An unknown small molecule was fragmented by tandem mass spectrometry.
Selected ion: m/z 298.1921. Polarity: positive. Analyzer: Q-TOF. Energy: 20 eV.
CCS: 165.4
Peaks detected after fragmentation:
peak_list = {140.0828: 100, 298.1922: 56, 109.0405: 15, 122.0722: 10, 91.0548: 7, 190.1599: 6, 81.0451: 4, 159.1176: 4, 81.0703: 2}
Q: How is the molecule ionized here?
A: [M+H]+
Q: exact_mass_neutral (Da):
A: 297.1841
Q: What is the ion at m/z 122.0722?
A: C6H8N3+
Q: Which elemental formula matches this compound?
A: C18H23N3O
Q: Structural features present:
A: amide; benzene ring; pyrazole
Q: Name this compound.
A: N-(2-benzylcyclopentyl)-N-methyl-2-(1H-pyrazol-5-yl)acetamide
Q: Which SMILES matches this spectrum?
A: CN(C(=O)Cc1ccn[nH]1)C1CCCC1Cc1ccccc1
